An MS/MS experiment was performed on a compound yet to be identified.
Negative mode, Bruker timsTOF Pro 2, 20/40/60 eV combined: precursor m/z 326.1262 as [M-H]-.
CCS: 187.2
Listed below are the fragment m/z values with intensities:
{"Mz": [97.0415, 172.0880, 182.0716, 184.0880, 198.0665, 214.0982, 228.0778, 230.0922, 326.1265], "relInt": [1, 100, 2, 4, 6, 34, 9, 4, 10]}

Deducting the [M-H]- adduct from the precursor gives 326.1262 + 1.0073 = 327.1335 Da.
Searched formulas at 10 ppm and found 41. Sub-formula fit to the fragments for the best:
C16H17N5O3 +1.0 ppm, 100%
C10H18N9O2P +4.2 ppm, 100%
C14H14FN9 -6.6 ppm, 99%
C9H22N5O6P +8.3 ppm, 100%
C14H16F3N5O +8.5 ppm, 100%
Fragment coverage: C16H17N5O3 equals C10H18N9O2P. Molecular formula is C16H17N5O3 (+1.0 ppm, RDBE 11).
Explained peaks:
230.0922 C12H12N3O2-, loss of C4H4N2O
228.0778 C12H10N3O2-, loss of C4H6N2O
214.0982 C12H12N3O-, loss of C4H4N2O2
198.0665 C11H8N3O-, loss of C5H8N2O2
172.0880 C10H10N3-, loss of C6H6N2O3
Candidate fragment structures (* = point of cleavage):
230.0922 *OCC(=O)Nc1cc(-c2ccccc2C)n[nH]1
228.0778 *OCC(=O)Nc1cc(-c2ccccc2C)n[nH]1
214.0982 *CC(=O)Nc1cc(-c2ccccc2C)n[nH]1
198.0665 *C(=O)Nc1cc(-c2ccccc2C)n[nH]1
The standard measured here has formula C16H17N5O3 and structure o1nc(C)nc1COCC(=O)Nc1cc(-c2ccccc2C)n[nH]1.
